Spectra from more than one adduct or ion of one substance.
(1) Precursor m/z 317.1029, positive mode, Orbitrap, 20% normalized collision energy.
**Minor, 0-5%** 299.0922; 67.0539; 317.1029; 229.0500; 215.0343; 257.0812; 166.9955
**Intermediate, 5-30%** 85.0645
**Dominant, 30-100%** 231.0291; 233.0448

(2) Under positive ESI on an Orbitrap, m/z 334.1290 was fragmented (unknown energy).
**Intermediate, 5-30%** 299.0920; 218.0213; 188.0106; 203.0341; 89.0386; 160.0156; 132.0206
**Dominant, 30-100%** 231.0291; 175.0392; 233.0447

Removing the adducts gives 316.0956 from 317.1029 as [M+H]+; 316.0952 from 334.1290 as [M+NH4]+.
FORMULA: C17H16O6
FRAGMENTS: from the [M+NH4]+ precursor, 299.0920 C17H15O5+; 233.0447 C12H9O5+; 231.0291 C12H7O5+; 218.0213 C11H6O5+; 175.0392 C10H7O3+
CLASS: Phenylpropanoids and polyketides > Coumarins and derivatives > Furanocoumarins
NP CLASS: Shikimates and Phenylpropanoids; Coumarins
SMILES: C=C(C)C(O)COc1c2ccoc2c(OC)c2oc(=O)ccc12
NAME: Apaensin
